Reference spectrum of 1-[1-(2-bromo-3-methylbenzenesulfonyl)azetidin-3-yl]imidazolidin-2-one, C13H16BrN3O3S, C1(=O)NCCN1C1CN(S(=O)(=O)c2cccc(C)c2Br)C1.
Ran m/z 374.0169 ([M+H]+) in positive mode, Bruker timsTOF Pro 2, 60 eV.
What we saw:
| m/z | rel. int. | ion |
|---|---|---|
| 168.9653 | 100 | C7H6Br+ |
| 90.0467 | 56 | C7H6+ |
| 89.0387 | 24 | C7H5+ |
| 99.0555 | 22 | C4H7N2O+ |
| 87.0563 | 7 | C3H7N2O+ |
| 113.0709 | 7 | C5H9N2O+ |
| 70.0289 | 6 | C3H4NO+ |
| 125.0717 | 4 | C6H9N2O+ |
| 112.0636 | 4 | C5H8N2O+ |
| 80.0499 | 4 | C5H6N+ |
| 158.0974 | 3 |  |
| 70.0658 | 2 | C4H8N+ |
| 82.0650 | 2 | C5H8N+ |
